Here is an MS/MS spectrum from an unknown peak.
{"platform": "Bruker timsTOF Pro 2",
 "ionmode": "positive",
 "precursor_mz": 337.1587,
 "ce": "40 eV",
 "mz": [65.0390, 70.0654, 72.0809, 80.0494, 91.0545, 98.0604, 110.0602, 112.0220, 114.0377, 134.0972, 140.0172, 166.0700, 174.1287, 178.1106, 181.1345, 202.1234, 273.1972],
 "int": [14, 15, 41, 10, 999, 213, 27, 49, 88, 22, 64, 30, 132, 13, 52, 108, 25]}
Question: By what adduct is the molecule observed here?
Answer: [M+H]+
Question: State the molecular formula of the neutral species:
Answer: C17H24N2O3S
Question: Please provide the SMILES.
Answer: O=C(C1CCCN(S(=O)(=O)Cc2ccccc2)C1)N1CCCC1
